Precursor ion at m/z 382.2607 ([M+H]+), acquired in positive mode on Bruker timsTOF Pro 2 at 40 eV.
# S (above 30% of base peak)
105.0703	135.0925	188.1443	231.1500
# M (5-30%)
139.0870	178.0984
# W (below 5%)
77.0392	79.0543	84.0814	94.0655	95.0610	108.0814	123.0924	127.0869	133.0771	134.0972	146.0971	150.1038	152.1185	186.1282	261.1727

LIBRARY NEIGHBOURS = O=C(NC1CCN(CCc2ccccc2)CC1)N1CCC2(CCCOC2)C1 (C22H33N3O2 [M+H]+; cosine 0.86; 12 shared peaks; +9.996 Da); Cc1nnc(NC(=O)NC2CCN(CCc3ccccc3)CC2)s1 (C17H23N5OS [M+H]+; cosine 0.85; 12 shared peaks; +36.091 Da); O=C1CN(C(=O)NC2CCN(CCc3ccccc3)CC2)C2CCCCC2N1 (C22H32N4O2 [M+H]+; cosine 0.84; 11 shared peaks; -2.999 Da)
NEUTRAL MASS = 381.2529
FORMULA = C22H31N5O
GROUPS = tertiary amine, urea, benzene ring, piperidine, pyrrolidine, pyrazole
SMILES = Cn1cc(C2CCN(C(=O)NC3CCN(CCc4ccccc4)CC3)C2)cn1
